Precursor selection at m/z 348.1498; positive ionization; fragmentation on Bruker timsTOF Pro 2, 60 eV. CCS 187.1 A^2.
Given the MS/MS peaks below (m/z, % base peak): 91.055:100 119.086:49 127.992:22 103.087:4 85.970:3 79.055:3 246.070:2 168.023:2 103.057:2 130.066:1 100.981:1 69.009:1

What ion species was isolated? [M+H]+. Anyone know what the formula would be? C16H21N5O2S. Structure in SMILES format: CCNC(=O)CNC(=O)Nc1nnc(C(C)(C)c2ccccc2)s1.
